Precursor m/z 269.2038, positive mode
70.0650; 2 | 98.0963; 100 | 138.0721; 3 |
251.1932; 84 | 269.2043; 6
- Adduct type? [M+H-H2O]+
- neutral_monoisotopic_mass: 286.2064
- Formula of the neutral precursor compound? C13H27BN2O4
- Proposed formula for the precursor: C13H26BN2O3+
- Can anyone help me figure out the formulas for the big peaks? 251.1932 C13H24BN2O2+, 98.0963 C6H12N+
- Enter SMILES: C1CCN(CCC(N)(CCCCB(O)O)C(=O)O)CC1
- Identify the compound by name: Arginase inhibitor 1
- Instrument: Orbitrap ID-X
- Which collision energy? merged NCE 20/30/60
